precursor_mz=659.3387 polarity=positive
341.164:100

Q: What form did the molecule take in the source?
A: [2M+Na]+
Q: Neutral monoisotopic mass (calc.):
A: 318.1744
Q: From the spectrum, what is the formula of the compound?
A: C18H23FN2O2
Q: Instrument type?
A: Bruker timsTOF Pro 2
Q: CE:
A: 20/40/60 eV combined
Q: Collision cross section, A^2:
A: 248.4
